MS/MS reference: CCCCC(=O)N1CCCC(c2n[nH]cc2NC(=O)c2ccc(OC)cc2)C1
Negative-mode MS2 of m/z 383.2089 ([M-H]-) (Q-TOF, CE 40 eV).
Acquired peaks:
BIG PEAKS [>30%] | 299.1515 [C16H19N4O2-]
MID-SIZE PEAKS [5-30%] | 82.0392 [C3H4N3-] 228.0785 [C12H10N3O2-] 255.1039 282.1256 [C16H16N3O2-] 283.1115 300.1790 367.1751 [C20H23N4O3-]
SMALL PEAKS [<5%] | 100.0749 [C5H10NO-] 256.0902 256.1127 299.0826 300.2006
